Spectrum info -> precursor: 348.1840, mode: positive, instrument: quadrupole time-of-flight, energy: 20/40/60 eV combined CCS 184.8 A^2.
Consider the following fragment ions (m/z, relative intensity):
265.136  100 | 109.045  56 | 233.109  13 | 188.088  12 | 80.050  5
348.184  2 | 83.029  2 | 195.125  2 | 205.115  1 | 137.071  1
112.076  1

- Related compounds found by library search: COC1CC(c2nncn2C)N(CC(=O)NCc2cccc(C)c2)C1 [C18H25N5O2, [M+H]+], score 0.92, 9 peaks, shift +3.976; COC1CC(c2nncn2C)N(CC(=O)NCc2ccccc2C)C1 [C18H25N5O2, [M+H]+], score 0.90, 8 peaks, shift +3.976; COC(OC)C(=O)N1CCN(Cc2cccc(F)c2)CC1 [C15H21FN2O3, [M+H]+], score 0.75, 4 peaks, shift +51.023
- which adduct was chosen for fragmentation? [M+H]+
- Which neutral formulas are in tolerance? C17H22FN5O2 (+2.8 ppm), C17H25N5OS (-3.6 ppm), C14H26ClF4N3 (+4.6 ppm), C14H28F3NO3S (+7.3 ppm); 39 CHNOPSFCl formulas within 10 ppm
- What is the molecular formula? C17H22FN5O2
- Peak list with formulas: 265.136 C14H18FN2O2+; 233.109 C13H14FN2O+; 109.045 C7H6F+
- Identify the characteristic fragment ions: 109.045 = fluorobenzyl
- Unsaturation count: 9
- Best-matching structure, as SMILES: COC1CC(c2nncn2C)N(CC(=O)NCc2ccccc2F)C1
